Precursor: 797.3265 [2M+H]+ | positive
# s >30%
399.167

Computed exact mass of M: 398.1590
Deduce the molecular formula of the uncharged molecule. C20H22N4O5
Key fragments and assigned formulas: 399.167 C20H23N4O5+
MS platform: Bruker timsTOF Pro 2
CE: 20 eV
Collision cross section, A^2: 276.0
